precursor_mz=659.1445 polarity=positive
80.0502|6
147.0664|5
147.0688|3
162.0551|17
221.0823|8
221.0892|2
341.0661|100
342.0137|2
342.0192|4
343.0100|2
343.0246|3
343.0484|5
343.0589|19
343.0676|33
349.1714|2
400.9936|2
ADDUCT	[2M+Na]+
FORMULA	C16H15ClN2O3
GROUPS	amide, methoxy, benzene ring, aryl chloride
SMILES	COc1ccc(Cl)cc1NC(=O)c1cccc(NC(C)=O)c1
INSTRUMENT	Bruker timsTOF Pro 2
COLLISION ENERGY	60 eV
CCS	237.9
